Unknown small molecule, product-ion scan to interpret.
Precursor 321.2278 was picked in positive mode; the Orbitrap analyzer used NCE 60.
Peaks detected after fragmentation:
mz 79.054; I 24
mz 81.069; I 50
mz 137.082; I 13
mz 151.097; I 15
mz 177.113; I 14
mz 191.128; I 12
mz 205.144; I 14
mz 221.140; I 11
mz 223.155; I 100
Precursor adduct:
[M+H]+
Theoretical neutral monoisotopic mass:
320.2212
What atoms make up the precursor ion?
C17H29N4O2+
For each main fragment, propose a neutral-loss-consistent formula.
223.155 C11H19N4O+; 177.113 C9H13N4+; 151.097 C7H11N4+; 81.069 C6H9+; 79.054 C6H7+
Identify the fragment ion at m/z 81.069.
C6H9+
Going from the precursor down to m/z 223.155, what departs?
C6H10O
Deduce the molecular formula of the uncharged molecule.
C17H28N4O2
What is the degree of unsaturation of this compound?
6
Functional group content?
alcohol, aniline nitrogen, piperidine, pyrimidine
Structure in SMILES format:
C(N(C)c1cc(N2CCCC(CO)C2)ncn1)C1(O)CCCC1
